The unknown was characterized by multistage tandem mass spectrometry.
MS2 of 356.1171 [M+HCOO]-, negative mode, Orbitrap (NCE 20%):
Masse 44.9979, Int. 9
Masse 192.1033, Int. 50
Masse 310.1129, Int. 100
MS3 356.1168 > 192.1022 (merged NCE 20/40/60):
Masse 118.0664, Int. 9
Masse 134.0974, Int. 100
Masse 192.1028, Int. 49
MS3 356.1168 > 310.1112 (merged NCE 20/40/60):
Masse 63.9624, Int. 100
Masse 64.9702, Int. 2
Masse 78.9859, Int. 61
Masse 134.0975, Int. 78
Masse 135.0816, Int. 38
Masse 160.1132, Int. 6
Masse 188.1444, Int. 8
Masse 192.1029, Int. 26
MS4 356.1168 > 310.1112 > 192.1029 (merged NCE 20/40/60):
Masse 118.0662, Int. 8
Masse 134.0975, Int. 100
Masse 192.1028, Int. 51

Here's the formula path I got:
C16H22NO6S- -(C5H8O4S)-> C11H14NO2-
C16H22NO6S- -(CH2O2)-> C15H20NO4S- -(C4H6O2S)-> C11H14NO2-
1. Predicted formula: C15H21NO4S
2. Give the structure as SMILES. c1cc(OCC(=O)NC2CCS(=O)(=O)C2)ccc1C(C)C
